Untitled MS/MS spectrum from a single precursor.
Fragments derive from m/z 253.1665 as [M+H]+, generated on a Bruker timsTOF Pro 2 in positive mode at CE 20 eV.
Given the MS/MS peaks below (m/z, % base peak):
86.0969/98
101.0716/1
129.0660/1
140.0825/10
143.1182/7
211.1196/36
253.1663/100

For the [M+H]+ case the neutral comes to 253.1665 - 1.0073 = 252.1592 Da.
Tolerance 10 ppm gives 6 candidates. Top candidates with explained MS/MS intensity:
C9H21FN4O3 -2.2 ppm, 69%
C12H20N4O2 +2.4 ppm, 100%
C10H25N2O3P -4.2 ppm, 99%
C11H25ClN2O2 -4.9 ppm, 87%
C7H21ClN8 +5.8 ppm, 92%
Scoring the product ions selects C12H20N4O2 (mass error +2.4 ppm, RDBE 5).
What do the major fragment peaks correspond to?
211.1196 C9H15N4O2+, loss of propene (C3H6)
143.1182 C7H15N2O+, loss of C5H6N2O
140.0825 C6H10N3O+, loss of C6H11NO
86.0969 C5H12N+, loss of C7H9N3O2
Structural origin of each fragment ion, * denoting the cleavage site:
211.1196 *c1noc(CNC(=O)CN(C)C(C)C)n1
143.1182 *CNC(=O)CN(C)C(C)C
140.0825 *NCc1nc(C2CC2)no1
86.0969 *CN(C)C(C)C
Our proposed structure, CC(C)N(C)CC(=O)NCc1nc(C2CC2)no1, matches the formula C12H20N4O2.
